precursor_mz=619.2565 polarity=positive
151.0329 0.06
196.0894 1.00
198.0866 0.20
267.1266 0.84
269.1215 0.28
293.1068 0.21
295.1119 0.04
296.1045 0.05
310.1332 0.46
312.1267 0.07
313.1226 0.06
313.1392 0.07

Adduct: [2M+H]+
Neutral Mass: 309.1244
Formula: C15H20ClN3O2
Fragments: 267.1266 C14H20ClN2O+, 196.0894 C11H15ClN+
Rdbe: 7
Smiles: CC(NC(N)=O)C(=O)N1CCCCC1c1cccc(Cl)c1
Name: [(2S)-1-[2-(3-chlorophenyl)piperidin-1-yl]-1-oxopropan-2-yl]urea
Instrument: Bruker timsTOF Pro 2
Collision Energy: 40 eV
Ccs: 230.9
